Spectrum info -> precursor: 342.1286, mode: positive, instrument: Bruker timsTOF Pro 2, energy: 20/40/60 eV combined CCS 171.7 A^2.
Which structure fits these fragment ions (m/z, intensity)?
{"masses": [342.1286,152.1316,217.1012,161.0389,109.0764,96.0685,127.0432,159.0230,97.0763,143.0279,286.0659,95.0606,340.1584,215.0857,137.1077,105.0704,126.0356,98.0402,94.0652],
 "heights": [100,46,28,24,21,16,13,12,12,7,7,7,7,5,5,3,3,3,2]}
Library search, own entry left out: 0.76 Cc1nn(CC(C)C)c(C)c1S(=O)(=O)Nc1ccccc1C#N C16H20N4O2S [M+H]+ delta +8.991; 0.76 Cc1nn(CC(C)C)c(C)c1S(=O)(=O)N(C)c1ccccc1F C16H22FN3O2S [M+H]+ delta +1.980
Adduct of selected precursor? [M+H]+
Determine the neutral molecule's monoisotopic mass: 341.1209
Possible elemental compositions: C15H20FN3O3S (+1.1 ppm), C16H13F2N7 (+3.7 ppm), C13H20ClN7S (+7.0 ppm); 63 CHNOPSFCl formulas within 10 ppm
Elemental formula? C15H20FN3O3S
Elemental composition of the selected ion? C15H21FN3O3S+
Annotate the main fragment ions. 286.0659 C11H13FN3O3S+, 152.1316 C9H16N2+, 137.1077 C8H13N2+, 126.0356 C6H5FNO+, 109.0764 C6H9N2+, 97.0763 C5H9N2+, 96.0685 C5H8N2+, 95.0606 C5H7N2+
What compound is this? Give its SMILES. n1c(C)c(S(=O)(=O)Nc2c(O)cccc2F)c(C)n1CC(C)C
